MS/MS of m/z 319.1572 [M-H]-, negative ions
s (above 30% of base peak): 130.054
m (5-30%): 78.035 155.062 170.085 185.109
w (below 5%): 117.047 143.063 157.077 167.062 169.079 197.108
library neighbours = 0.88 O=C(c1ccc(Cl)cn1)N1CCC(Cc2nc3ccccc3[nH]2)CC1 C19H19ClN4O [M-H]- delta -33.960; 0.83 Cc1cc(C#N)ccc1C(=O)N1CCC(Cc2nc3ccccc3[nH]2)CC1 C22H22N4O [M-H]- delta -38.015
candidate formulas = C11H22ClFN8 (+1.5 ppm), C19H20N4O (+2.4 ppm), C18H25ClN2O (-3.3 ppm), C15H28O5S (-4.0 ppm), C13H25ClN4O3 (+9.2 ppm); 30 CHNOPSFCl formulas within 10 ppm
formula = C19H20N4O
fragments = 170.085 C11H10N2-; 155.062 C10H7N2-; 130.054 C8H6N2-
name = 2-{[1-(pyridine-4-carbonyl)piperidin-4-yl]methyl}-1H-1,3-benzodiazole
smiles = C1CN(C(=O)c2ccncc2)CCC1Cc1nc2ccccc2[nH]1
instrument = Bruker timsTOF Pro 2
collision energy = 60 eV
ccs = 183.7
